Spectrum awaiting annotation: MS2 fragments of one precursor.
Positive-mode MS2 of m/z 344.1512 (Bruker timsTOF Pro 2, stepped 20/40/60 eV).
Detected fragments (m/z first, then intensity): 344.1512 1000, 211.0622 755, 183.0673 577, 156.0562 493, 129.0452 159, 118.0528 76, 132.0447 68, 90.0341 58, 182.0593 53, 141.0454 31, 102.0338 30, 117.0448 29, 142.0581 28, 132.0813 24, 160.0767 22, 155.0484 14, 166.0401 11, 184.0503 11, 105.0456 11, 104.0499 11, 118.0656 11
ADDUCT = [M+H]+
PRECURSOR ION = C20H18N5O+
FRAGMENTS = 211.0622 C11H7N4O+, 183.0673 C10H7N4+, 156.0562 C9H6N3+
FORMULA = C20H17N5O
RDBE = 15
SMILES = N#Cc1cnn(-c2cccc(C(=O)N3CCCc4ccccc43)c2)c1N
